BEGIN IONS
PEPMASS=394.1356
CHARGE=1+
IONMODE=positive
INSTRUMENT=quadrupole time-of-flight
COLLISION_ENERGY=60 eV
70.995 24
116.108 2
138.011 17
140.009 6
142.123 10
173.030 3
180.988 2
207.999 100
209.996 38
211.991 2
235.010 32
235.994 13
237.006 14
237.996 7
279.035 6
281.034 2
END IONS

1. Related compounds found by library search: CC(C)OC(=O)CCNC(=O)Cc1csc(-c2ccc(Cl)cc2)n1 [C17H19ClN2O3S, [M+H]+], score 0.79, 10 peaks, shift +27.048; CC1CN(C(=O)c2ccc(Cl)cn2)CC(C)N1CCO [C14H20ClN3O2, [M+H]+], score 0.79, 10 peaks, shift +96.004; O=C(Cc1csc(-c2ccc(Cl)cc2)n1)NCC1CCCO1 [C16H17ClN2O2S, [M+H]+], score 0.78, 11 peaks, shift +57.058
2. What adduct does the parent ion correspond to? [M+H]+
3. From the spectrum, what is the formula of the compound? C19H24ClN3O2S
4. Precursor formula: C19H25ClN3O2S+
5. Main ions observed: 279.035 C13H12ClN2OS+; 235.994 C11H7ClNOS+; 235.010 C11H8ClN2S+; 207.999 C10H7ClNS+; 142.123 C8H16NO+
6. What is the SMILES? C(=O)(Cc1csc(-c2ccccc2Cl)n1)NCCN1CCC(CO)CC1
